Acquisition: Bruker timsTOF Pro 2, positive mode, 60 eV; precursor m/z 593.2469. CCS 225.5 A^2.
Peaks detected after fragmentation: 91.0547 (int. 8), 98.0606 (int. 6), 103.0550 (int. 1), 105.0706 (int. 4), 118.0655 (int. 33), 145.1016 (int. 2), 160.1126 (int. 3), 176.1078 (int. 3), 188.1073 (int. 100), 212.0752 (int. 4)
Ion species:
[2M+H]+
Provide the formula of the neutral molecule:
C14H20N2O3S
Putative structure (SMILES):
CCS(=O)(=O)NCc1ccc(CN2CCCC2=O)cc1
